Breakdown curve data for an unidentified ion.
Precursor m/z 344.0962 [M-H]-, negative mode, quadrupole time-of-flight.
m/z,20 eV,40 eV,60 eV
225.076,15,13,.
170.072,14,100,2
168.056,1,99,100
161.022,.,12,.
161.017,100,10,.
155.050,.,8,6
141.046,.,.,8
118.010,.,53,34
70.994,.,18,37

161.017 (C5H3F2N2O2-) is most intense at low collision energy but is overtaken by 168.056 (C10H6N3-) at high collision energy.
{"fragments": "225.076 C12H9N4O-, 170.072 C10H8N3-, 168.056 C10H6N3-, 161.017 C5H3F2N2O2-", "formula": "C16H13F2N5O2", "smiles": "O=C(c1ocnc1C(F)F)N1CCc2nc[nH]c2C1c1cccnc1"}
